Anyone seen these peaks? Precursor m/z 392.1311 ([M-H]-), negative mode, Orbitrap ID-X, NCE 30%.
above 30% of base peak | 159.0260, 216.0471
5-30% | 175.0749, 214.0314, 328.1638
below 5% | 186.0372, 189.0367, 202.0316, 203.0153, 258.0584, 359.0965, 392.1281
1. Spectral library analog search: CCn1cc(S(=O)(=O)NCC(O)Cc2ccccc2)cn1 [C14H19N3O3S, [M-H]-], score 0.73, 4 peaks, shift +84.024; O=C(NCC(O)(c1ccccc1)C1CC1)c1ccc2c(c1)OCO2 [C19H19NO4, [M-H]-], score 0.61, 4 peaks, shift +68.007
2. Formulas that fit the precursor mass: C20H21F2NO5 (-1.0 ppm), C15H22ClF2N5O3 (+1.2 ppm), C9H23ClF2N9O2P (+3.8 ppm), C23H23NO3S (-3.8 ppm), C14H25FN5O3PS (-4.1 ppm); 62 CHNOPSFCl formulas within 5 ppm
3. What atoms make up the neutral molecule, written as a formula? C23H23NO3S
4. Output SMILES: COc1ccc2c(c1)CCCC2(O)CNC(=O)c1ccc(-c2ccsc2)cc1
